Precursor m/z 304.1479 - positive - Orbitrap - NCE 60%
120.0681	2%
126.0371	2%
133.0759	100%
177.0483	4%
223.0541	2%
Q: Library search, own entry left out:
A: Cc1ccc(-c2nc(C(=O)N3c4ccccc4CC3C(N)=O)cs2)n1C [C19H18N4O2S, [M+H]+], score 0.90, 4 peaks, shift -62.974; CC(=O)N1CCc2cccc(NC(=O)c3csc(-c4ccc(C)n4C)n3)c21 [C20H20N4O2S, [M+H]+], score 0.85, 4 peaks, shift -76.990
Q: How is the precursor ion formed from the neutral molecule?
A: [M+H]+
Q: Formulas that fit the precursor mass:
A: C16H21N3OS (+0.3 ppm), C14H23FNO3P (+2.2 ppm), C13H22FN3O2S (-3.5 ppm); 12 CHNOPSFCl formulas within 5 ppm
Q: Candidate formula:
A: C16H21N3OS
Q: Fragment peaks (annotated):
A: 177.0483 C9H9N2S+
Q: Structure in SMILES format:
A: Cc1ccc(-c2nc(C(=O)N3CCCCC3C)cs2)n1C
